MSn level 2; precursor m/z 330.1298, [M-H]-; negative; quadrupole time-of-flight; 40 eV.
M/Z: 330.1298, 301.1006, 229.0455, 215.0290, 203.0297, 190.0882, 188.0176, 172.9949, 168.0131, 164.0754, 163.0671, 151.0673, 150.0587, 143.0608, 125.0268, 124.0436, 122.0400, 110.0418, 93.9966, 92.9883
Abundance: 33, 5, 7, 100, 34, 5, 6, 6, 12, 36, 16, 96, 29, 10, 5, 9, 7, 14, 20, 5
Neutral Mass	331.1366
Candidate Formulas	C14H22FN3O3S (+1.5 ppm), C19H19F2NO2 (-4.0 ppm), C12H19F2N7S (-6.0 ppm), C8H23Cl2N9O (-9.6 ppm); 52 CHNOPSFCl formulas within 10 ppm
Formula	C14H22FN3O3S
Precursor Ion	C14H21FN3O3S-
Fragments	229.0455 C9H10FN2O2S-, 203.0297 C7H8FN2O2S-, 172.9949 C6H4FNO2S-, 110.0418 C6H5FN-, 93.9966 CH4NO2S-
Name	3-fluoro-4-{4-[(2-hydroxyethyl)amino]piperidin-1-yl}-N-methylbenzene-1-sulfonamide
Smiles	C(O)CNC1CCN(c2ccc(S(=O)(=O)NC)cc2F)CC1
